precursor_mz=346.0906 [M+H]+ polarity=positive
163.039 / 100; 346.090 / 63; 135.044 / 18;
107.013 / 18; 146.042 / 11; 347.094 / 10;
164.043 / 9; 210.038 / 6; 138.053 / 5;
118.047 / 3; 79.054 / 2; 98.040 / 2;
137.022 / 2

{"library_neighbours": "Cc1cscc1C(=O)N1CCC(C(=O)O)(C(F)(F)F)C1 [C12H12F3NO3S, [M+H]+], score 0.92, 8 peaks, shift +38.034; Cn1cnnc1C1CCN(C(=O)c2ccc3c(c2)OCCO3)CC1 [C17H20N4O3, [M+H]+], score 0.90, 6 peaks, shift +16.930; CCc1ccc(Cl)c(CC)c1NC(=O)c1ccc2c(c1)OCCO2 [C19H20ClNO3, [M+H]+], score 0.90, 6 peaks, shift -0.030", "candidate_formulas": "C9H18F2N5O3PS (-0.8 ppm), C15H14F3NO5 (+2.7 ppm), C10H15ClF3N5O3 (+5.1 ppm), C14H18ClFN3O2P (+7.0 ppm), C17H19Cl2F2N (-8.5 ppm); 87 CHNOPSFCl formulas within 10 ppm", "formula": "C15H14F3NO5", "smiles": "O=C(c1ccc2c(c1)OCCO2)N1CCC(C(=O)O)(C(F)(F)F)C1", "instrument": "Bruker timsTOF Pro 2", "collision_energy": "stepped 20/40/60 eV", "ccs": "172.5"}
